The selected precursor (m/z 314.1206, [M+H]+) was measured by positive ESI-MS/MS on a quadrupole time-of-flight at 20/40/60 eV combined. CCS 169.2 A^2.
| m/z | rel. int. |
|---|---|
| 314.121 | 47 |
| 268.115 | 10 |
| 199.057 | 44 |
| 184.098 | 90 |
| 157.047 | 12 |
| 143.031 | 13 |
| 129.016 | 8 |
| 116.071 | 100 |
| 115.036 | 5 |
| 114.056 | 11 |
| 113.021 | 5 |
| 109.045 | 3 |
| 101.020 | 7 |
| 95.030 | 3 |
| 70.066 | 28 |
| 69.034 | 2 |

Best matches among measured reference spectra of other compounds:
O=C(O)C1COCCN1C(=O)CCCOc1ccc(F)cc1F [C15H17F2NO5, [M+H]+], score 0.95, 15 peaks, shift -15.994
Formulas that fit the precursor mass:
C15H17F2NO4 (+2.4 ppm), C12H24ClNO4S (+6.0 ppm), C15H18ClF2N3 (-7.7 ppm), C10H20FN3O5S (+8.2 ppm); 41 CHNOPSFCl formulas within 10 ppm
Elemental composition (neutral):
C15H17F2NO4
Formula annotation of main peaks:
199.057 C10H9F2O2+; 157.047 C8H7F2O+; 143.031 C7H5F2O+; 116.071 C5H10NO2+; 70.066 C4H8N+
Which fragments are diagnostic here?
70.066 = pyrrolinium (proline/pyrrolidine immonium)
Degree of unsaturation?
7
Putative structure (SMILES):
O=C(O)C1CCCN1C(=O)CCCOc1ccc(F)cc1F
